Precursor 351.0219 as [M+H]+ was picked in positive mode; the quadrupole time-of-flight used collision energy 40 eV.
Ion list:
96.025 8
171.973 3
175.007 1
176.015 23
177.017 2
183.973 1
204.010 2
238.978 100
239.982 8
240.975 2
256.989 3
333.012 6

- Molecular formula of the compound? C15H9Cl2FN4O
- Structure, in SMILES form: O=C(Nc1cccc(F)n1)c1ccn(-c2ccc(Cl)cc2Cl)n1
